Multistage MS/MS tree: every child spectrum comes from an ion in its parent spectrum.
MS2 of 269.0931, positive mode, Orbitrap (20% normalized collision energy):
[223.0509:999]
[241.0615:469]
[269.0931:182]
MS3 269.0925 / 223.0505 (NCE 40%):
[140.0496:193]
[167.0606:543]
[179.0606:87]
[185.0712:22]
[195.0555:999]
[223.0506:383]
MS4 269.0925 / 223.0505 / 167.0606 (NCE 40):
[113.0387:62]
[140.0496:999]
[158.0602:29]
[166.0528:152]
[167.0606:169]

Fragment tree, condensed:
C15H13N2O3+, minus C2H6O gives C13H7N2O2+, minus C2O2 gives C11H7N2+
Ion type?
[M+H]+
Top-ranked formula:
C15H12N2O3
Candidate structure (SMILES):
CCOC(=O)c1c[nH]c2c(ccc3cccnc32)c1=O
